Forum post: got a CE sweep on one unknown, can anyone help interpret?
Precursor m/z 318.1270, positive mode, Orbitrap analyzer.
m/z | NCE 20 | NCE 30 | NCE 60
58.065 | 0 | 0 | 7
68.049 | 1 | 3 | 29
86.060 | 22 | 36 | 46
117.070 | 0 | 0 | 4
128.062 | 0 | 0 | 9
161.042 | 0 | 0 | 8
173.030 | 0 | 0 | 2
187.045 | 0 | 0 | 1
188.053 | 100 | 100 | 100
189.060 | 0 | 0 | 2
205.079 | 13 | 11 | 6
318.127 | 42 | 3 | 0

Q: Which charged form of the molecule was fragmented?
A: [M+H]+
Q: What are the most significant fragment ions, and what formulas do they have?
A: 205.079 C11H13N2S+, 188.053 C11H10NS+, 86.060 C4H8NO+, 68.049 C4H6N+
Q: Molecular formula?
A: C16H19N3O2S
Q: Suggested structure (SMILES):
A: Cc1ncsc1-c1ccc(CNC(=O)C2CC(O)CN2)cc1
